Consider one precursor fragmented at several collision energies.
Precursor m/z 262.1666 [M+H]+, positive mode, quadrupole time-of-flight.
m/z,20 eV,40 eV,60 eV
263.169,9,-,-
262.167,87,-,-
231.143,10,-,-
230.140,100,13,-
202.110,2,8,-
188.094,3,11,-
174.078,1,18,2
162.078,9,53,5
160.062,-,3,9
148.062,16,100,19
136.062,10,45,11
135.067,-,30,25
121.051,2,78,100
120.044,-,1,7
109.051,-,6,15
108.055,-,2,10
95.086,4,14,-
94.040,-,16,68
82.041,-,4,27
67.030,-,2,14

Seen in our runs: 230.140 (C12H16N5+) tops the low-energy scan, 121.051 (C5H5N4+) tops the high-energy scan.
Which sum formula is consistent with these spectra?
C13H19N5O
What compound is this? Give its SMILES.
COCC1CCCN(c2nccn3cnnc23)CC1
Common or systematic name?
4-(methoxymethyl)-1-{[1,2,4]triazolo[4,3-a]pyrazin-8-yl}azepane
